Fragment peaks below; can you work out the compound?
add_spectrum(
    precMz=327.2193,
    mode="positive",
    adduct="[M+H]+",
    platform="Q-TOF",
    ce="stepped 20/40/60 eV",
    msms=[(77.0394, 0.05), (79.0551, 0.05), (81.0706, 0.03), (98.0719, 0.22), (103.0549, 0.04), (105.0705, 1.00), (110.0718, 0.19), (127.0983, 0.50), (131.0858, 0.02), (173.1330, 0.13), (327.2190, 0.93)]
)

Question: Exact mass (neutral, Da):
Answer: 326.2107
Question: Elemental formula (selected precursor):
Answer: C19H27N4O+
Question: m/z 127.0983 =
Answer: C5H11N4+
Question: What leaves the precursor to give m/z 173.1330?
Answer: C6H10N4O
Question: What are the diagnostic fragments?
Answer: 77.0394 = phenyl
Question: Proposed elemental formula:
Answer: C19H26N4O
Question: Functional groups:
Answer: amide, benzene ring
Question: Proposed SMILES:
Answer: Cc1ccccc1C1(C(=O)NCc2nnc(C)n2C)CCCCC1
Question: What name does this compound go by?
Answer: N-[(4,5-dimethyl-4H-1,2,4-triazol-3-yl)methyl]-1-(2-methylphenyl)cyclohexane-1-carboxamide
